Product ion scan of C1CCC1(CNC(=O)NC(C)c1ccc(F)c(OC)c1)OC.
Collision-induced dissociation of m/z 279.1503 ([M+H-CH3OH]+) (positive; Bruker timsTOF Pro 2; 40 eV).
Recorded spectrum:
+++ > 30 %: 153.072, 138.048, 84.081
++ 5–30 %: 103.054, 121.045, 67.054, 123.062, 133.065, 109.046, 77.038
+ ≤ 5 %: 127.088, 101.039
CCS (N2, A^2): 165.3
